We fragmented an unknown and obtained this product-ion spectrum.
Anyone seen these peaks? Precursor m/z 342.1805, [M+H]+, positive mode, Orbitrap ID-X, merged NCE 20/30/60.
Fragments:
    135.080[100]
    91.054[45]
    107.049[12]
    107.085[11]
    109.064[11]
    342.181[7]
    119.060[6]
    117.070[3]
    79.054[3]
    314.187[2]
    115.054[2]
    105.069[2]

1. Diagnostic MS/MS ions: 91.054 = benzyl/tropylium
2. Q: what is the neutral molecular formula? C19H23N3O3
3. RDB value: 10
4. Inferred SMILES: CCOc1ccccc1CN1CCN(c2ccnc(OC)c2)C(=O)C1
